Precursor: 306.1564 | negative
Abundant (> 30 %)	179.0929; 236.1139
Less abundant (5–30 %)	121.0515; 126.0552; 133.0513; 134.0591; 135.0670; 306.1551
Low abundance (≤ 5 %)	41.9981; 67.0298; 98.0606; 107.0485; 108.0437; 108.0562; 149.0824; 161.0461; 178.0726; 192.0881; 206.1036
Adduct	[M-H]-
Neutral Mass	307.1644
Candidate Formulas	C14H29NO2S2 (-1.0 ppm), C12H23F2N5S (-1.8 ppm), C14H21N5O3 (-2.5 ppm); 7 CHNOPSFCl formulas within 5 ppm
Formula	C14H21N5O3
Diagnostic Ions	41.9981 = cyanate
Smiles	CCCC(=O)NCC(=O)Nc1cnc(N2CCOCC2)nc1
Instrument	Orbitrap ID-X, MSn scans merged into one pseudo-MS2
Collision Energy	merged NCE 20/30/40/60
